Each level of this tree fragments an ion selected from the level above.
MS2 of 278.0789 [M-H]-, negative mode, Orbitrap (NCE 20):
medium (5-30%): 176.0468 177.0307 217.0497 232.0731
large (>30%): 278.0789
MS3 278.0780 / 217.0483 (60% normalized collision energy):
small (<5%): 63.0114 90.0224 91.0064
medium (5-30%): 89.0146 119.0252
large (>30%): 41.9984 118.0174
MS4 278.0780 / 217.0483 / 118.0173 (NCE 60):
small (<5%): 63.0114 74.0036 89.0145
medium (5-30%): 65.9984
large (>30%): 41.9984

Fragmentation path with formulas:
C12H12N3O5-, minus C2H5O2 gives C10H7N3O3-, minus C4H5NO2 gives C6H2N2O-
Deduce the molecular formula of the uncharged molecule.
C12H13N3O5
Elucidated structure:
O=C(O)C(C)(O)CNC(=O)c1cnc2onc(C)c2c1
